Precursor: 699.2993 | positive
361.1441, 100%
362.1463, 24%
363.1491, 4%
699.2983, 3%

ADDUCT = [2M+Na]+
FORMULA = C19H19FN4O
PRECURSOR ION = C38H38F2N8NaO2+
INSTRUMENT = Bruker timsTOF Pro 2
COLLISION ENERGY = stepped 20/40/60 eV
CCS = 259.0
